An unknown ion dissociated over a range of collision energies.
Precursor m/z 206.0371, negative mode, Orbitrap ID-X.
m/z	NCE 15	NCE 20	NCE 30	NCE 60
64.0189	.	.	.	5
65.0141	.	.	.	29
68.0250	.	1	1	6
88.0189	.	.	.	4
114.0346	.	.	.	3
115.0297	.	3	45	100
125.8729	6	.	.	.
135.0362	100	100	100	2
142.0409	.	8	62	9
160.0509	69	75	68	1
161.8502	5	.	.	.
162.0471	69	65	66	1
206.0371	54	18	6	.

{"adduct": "[M-H]-", "fragments": "162.0471 C8H5FN3-, 142.0409 C8H4N3-", "formula": "C9H6FN3O2", "smiles": "O=C(O)c1ccc(-n2cncn2)c(F)c1"}
